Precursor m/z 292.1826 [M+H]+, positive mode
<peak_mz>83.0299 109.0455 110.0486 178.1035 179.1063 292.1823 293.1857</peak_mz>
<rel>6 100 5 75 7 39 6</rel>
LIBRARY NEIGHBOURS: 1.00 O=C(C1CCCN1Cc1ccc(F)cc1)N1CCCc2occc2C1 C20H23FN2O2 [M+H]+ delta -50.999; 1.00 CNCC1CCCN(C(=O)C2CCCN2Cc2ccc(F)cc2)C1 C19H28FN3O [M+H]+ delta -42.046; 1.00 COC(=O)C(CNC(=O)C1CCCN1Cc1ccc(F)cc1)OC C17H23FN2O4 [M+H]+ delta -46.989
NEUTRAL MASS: 291.1747
FORMULA: C16H22FN3O
PRECURSOR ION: C16H23FN3O+
FRAGMENTS: 178.1035 C11H13FN+, 109.0455 C7H6F+
DIAGNOSTIC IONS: 109.0455 = fluorobenzyl
GROUPS: amide; primary amine; tertiary amine; benzene ring; pyrrolidine; aryl fluoride
SMILES: NC1CCN(C(=O)C2CCCN2Cc2ccc(F)cc2)C1
INSTRUMENT: Bruker timsTOF Pro 2
COLLISION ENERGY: 20/40/60 eV combined
CCS: 164.4
